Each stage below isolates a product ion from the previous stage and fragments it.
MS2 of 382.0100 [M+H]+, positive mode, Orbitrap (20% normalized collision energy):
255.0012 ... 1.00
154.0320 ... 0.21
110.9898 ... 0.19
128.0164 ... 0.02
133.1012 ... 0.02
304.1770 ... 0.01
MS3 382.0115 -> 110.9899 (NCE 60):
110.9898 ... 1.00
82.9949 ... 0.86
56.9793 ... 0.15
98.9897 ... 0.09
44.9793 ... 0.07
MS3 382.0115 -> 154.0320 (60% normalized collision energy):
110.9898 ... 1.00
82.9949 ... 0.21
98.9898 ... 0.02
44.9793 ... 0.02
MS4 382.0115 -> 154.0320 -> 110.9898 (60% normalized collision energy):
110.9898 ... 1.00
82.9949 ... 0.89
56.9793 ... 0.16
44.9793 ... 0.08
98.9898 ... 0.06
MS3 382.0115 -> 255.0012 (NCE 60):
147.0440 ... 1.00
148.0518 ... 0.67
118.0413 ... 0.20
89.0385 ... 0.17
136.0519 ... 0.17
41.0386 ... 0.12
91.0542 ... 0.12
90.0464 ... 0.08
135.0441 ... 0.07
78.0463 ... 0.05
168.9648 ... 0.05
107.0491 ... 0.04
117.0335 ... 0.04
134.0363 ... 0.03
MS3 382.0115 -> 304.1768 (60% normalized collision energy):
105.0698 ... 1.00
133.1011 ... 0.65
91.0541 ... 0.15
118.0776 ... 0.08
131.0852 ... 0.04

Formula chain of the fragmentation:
C16H17BrNO3S+ -(C11H14BrNO2)-> C5H3OS+
C16H17BrNO3S+ -(C9H9BrO2)-> C7H8NOS+ -(C2H5N)-> C5H3OS+
C16H17BrNO3S+ -(C5H5NOS)-> C11H12BrO2+
- State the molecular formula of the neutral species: C16H16BrNO3S
- Predicted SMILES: CC(NC(=O)c1cccs1)c1cc2c(cc1Br)OCCCO2
